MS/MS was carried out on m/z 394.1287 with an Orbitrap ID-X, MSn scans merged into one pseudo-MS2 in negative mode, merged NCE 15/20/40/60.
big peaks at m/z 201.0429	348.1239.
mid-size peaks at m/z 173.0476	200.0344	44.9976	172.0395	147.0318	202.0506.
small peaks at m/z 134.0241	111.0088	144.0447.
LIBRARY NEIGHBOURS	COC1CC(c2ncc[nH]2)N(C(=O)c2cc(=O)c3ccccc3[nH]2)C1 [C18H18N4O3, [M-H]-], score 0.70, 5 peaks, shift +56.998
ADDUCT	[M+HCOO]-
NEUTRAL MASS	349.1314
FORMULA	C21H19NO4
PRECURSOR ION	C22H20NO6-
FRAGMENTS	348.1239 C21H18NO4-; 201.0429 C11H7NO3-; 200.0344 C11H6NO3-; 173.0476 C10H7NO2-; 172.0395 C10H6NO2-
NEUTRAL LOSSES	CH2O2 (formic acid from the adduct) to 348.1239
GROUPS	amide; ketone; benzene ring; furan
SMILES	Cc1ccc(C(=O)C(C)Oc2cccc(NC(=O)c3ccco3)c2)cc1
NAME	N-{3-[1-methyl-2-(4-methylphenyl)-2-oxoethoxy]phenyl}-2-furamide
